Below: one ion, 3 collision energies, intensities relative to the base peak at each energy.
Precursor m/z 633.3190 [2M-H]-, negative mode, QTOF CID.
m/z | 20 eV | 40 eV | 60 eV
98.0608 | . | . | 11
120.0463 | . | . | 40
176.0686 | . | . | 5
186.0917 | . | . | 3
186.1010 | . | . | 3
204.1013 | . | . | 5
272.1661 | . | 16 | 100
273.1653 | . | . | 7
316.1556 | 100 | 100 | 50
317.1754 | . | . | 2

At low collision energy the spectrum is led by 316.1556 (C18H22NO4-); at high energy, 272.1661 (C17H22NO2-) takes over.
{"fragments": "316.1556 C18H22NO4-; 272.1661 C17H22NO2-; 120.0463 C7H6NO-; 98.0608 C5H8NO-", "formula": "C18H23NO4", "smiles": "O=C(O)c1cccc(C(=O)N2CCC(OC3CCCC3)CC2)c1"}
